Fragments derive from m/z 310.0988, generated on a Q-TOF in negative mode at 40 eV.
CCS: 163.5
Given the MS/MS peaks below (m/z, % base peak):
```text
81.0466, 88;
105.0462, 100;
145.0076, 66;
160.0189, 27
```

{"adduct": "[M-H]-", "precursor_ion": "C12H16N5O3S-", "formula": "C12H17N5O3S", "rdbe": "7", "groups": "methoxy, sulfonamide, pyrrolidine, imidazole, pyrazole", "smiles": "COC1CC(c2ncc[nH]2)N(S(=O)(=O)c2ccnn2C)C1", "name": "5-{[(4R)-2-(1H-imidazol-2-yl)-4-methoxypyrrolidin-1-yl]sulfonyl}-1-methyl-1H-pyrazole"}
